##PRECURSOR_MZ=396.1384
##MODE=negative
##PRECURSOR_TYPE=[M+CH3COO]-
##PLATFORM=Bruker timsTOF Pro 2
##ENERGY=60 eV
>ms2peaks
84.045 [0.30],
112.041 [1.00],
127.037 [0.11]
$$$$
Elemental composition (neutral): C16H17F2N3O3. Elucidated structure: O=C(c1cccc2[nH]c(C(F)F)nc12)N1CCOC2(CCOC2)C1.
